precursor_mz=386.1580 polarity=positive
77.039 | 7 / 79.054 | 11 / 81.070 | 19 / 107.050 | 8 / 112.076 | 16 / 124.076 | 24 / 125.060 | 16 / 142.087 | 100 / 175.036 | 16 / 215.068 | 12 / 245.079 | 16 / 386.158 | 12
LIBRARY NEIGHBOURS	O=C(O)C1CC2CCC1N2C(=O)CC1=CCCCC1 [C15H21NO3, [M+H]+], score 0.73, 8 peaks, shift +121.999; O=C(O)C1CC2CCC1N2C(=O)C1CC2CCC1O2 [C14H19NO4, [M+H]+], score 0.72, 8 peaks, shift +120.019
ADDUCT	[M+H]+
FORMULA	C19H22F3NO4
FRAGMENTS	142.087 C7H12NO2+; 124.076 C7H10NO+; 81.070 C6H9+
DIAGNOSTIC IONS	77.039 = phenyl
SMILES	O=C(NC1(c2cccc(OC(F)(F)F)c2)CCOCC1)C1CC12CCOC2
INSTRUMENT	Bruker timsTOF Pro 2
COLLISION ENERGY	stepped 20/40/60 eV
CCS	184.6
